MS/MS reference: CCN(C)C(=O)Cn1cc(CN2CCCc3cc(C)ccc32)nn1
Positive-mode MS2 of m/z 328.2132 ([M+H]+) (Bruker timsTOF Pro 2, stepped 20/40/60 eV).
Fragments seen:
{"peaks": [[72.082, 33, "C4H10N+"], [86.061, 42, "C4H8NO+"], [100.076, 117, "C5H10NO+"], [120.082, 26, "C8H10N+"], [131.074, 30, "C9H9N+"], [132.081, 45, "C9H10N+"], [144.081, 24, "C10H10N+"], [146.097, 166, "C10H12N+"], [147.105, 177, "C10H13N+"], [154.066, 24], [156.082, 122], [160.113, 45, "C11H14N+"], [168.081, 30], [184.113, 999], [199.124, 26], [200.131, 36], [213.139, 78], [300.208, 51], [328.214, 227, "C18H26N5O+"]]}
